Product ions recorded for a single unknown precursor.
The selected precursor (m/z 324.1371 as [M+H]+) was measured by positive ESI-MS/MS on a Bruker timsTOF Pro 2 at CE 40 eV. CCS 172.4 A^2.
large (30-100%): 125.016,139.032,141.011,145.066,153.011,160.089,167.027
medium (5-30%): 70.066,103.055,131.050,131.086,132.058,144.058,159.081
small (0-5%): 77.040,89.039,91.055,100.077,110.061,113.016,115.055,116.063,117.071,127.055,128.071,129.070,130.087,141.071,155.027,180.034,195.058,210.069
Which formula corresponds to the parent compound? C17H22ClNO3
Proposed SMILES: O=C(O)CC1CCCN1Cc1cc(Cl)ccc1OCC1CC1
What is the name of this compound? 2-(1-{[5-chloro-2-(cyclopropylmethoxy)phenyl]methyl}pyrrolidin-2-yl)acetic acid
